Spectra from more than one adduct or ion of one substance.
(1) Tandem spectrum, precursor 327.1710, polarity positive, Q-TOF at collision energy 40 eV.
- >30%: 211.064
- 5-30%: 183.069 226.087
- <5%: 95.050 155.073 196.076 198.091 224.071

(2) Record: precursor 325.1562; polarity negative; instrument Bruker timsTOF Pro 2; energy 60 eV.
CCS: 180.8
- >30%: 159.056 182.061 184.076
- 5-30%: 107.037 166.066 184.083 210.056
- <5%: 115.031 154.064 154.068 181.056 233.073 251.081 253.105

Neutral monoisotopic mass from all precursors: 326.1637 from 327.1710 as [M+H]+; 326.1635 from 325.1562 as [M-H]-.
Formula: C19H22N2O3
Fragments: from the [M+H]+ precursor, 226.087 C14H12NO2+; 211.064 C13H9NO2+; 183.069 C12H9NO+
Smiles: COc1ccccc1Nc1ccccc1C(=O)NC1CC(CO)C1
Name: N-[3-(hydroxymethyl)cyclobutyl]-2-[(2-methoxyphenyl)amino]benzamide
